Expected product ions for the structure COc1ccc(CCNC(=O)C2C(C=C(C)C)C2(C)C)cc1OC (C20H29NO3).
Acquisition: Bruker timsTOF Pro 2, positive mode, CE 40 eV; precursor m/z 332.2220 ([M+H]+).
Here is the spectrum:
strong (>30%): 150.0681 [C9H10O2+] 165.0915 [C10H13O2+]
medium (5-30%): 79.0544 [C6H7+] 81.0701 [C6H9+] 105.0704 [C8H9+] 123.1172 [C9H15+] 133.0644 [C9H9O+] 134.0732 [C9H10O+] 135.0446 [C8H7O2+] 135.0804 [C9H11O+] 208.0974 [C11H14NO3+]
weak (<5%): 91.0543 [C7H7+] 95.0859 [C7H11+] 103.0544 [C8H7+] 109.0649 [C7H9O+] 118.0416 [C8H6O+] 121.0652 [C8H9O+] 163.0762 [C10H11O2+] 179.0715 [C10H11O3+] 190.0872 [C11H12NO2+]
